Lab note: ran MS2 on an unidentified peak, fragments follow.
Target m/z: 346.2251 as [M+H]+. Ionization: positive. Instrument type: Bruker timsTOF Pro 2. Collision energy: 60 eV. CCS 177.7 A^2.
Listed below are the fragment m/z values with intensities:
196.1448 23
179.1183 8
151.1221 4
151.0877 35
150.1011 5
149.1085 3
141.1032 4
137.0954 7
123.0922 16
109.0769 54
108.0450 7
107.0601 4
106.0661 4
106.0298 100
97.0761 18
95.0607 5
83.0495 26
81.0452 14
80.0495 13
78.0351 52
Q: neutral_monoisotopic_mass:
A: 345.2165
Q: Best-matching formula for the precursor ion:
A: C18H28N5O2+
Q: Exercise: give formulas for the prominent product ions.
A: 109.0769 C6H9N2+, 106.0298 C6H4NO+, 78.0351 C5H4N+
Q: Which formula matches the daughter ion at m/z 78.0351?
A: C5H4N+
Q: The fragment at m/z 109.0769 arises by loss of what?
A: C12H19N3O2
Q: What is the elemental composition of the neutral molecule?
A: C18H27N5O2
Q: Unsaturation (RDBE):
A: 8
Q: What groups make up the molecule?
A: amide; secondary amine; pyrazole
Q: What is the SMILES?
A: CCn1cc(C2OCCCC2NCc2ccc(C(=O)N(C)C)[nH]2)cn1
